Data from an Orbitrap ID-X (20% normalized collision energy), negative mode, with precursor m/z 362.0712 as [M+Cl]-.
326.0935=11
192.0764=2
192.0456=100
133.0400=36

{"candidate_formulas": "C14H19Cl2N5 (+0.1 ppm), C17H14FN3O3 (-0.4 ppm), C10H19F5NO3P (-1.4 ppm), C13H18F4NO2P (+2.0 ppm), C20H13N3O2 (+3.1 ppm); 30 CHNOPSFCl formulas within 5 ppm", "formula": "C17H14FN3O3", "fragments": "326.0935 C17H13FN3O3-", "rdbe": "12", "smiles": "O=C(CCC(=O)Nc1noc2ccccc12)Nc1ccc(F)cc1"}
